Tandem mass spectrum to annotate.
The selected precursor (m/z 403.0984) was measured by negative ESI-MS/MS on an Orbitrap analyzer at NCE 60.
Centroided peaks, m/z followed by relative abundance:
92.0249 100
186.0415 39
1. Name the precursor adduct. [M-H]-
2. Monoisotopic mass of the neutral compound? 404.1055
3. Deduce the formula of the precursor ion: C20H15N6O2S-
4. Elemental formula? C20H16N6O2S
5. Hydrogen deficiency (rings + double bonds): 16
6. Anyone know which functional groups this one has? amide; lactam; benzene ring; imidazole; thiazole
7. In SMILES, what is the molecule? Cc1sc(NC(=O)c2nccn3ccnc23)nc1-c1ccc2c(c1)CCC(=O)N2
